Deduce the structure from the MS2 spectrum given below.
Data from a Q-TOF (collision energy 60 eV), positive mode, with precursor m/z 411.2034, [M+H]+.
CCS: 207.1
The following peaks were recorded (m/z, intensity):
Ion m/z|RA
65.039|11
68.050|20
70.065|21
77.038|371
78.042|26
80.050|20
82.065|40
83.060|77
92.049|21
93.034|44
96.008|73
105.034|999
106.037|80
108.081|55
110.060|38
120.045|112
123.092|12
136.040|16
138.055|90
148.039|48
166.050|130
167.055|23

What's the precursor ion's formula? C22H27N4O4+. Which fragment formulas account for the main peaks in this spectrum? 166.050 C8H8NO3+; 138.055 C7H8NO2+; 120.045 C7H6NO+; 108.081 C7H10N+; 105.034 C7H5O+; 96.008 C4H2NO2+; 83.060 C4H7N2+; 77.038 C6H5+. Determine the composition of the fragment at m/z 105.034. C7H5O+. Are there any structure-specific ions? 105.034 = benzoyl; 77.038 = phenyl. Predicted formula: C22H26N4O4. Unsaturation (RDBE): 12. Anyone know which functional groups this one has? amide; tertiary amine; benzene ring; piperazine; pyrrolidine. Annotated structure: c1(C(=O)N2CC(CNC(=O)c3ncoc3C3CCCO3)N3CCC2C3)ccccc1. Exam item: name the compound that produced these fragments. N-({4-benzoyl-1,4-diazabicyclo[3.2.1]octan-2-yl}methyl)-5-(oxolan-2-yl)-1,3-oxazole-4-carboxamide.
